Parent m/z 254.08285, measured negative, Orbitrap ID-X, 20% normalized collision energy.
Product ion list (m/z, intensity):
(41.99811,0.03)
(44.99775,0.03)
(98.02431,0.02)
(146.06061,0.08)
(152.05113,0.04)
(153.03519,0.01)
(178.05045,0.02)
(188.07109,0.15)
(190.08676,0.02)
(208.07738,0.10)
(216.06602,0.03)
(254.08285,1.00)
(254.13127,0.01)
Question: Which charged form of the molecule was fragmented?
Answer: [M-H]-
Question: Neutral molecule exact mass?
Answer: 255.0907
Question: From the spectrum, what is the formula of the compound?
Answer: C12H14FNO4
Question: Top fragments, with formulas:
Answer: 208.07738 C11H11FNO2-, 188.07109 C11H10NO2-, 146.06061 C9H8NO-
Question: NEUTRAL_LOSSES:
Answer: CH2O2 (formic acid (or H2O + CO)) to 208.07738
Question: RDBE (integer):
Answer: 6
Question: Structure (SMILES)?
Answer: Cc1ccc(F)c(C(=O)NCC(C)(O)C(=O)O)c1
